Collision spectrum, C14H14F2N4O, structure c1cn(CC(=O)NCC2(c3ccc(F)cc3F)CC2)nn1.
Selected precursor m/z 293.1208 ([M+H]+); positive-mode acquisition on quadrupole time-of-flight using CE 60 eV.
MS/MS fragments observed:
High (> 30 %): 127.0357 [C7H5F2+] | Mid (5–30 %): 99.0230, 119.0295 [C8H4F+], 139.0359 [C8H5F2+], 147.0354, 151.0363 [C9H5F2+], 152.0428 [C9H6F2+], 164.0437 [C10H6F2+] | Low (≤ 5 %): 98.0152, 101.0199, 107.0294 [C7H4F+], 133.0450 [C9H6F+], 146.0529, 147.0595 [C10H8F+]
CCS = 168.0
